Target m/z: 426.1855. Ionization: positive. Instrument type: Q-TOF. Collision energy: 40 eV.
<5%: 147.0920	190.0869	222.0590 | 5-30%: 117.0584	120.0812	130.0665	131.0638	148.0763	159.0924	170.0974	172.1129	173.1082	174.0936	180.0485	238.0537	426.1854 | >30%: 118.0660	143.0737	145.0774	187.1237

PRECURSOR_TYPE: [M+H]+. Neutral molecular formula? C23H27N3O3S. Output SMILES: C1CCN2Cc3ccccc3N(S(=O)(=O)c3ccc4c(c3)CC(C)N4C(C)=O)CC12.
